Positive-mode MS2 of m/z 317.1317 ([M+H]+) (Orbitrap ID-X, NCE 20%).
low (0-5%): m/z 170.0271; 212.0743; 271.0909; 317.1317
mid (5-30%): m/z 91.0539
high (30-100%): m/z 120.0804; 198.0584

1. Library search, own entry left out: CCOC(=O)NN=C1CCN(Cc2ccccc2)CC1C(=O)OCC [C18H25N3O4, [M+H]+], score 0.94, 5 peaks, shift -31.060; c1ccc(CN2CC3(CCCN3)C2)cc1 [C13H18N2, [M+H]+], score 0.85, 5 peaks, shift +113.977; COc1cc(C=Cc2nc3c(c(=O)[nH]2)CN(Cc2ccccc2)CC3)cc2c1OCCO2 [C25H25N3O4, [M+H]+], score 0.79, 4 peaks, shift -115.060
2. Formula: C17H20N2O2S
3. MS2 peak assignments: 198.0584 C9H12NO2S+, 120.0804 C8H10N+, 91.0539 C7H7+
4. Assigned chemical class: Thienopyridines
5. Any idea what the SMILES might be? CCOC(=O)c1c(N)sc2c1CCN(Cc1ccccc1)C2
6. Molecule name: Tinoridine
